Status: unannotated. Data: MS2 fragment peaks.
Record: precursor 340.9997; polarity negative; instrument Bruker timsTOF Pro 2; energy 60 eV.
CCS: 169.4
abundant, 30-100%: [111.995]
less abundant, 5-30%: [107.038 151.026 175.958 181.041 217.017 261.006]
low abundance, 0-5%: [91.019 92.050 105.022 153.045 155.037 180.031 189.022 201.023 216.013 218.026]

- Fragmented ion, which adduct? [M-H]-
- Provide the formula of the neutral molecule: C13H11ClN2O5S
- Enter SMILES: O(C)c1ccc(C(=O)O)cc1NS(=O)(=O)c1cncc(Cl)c1
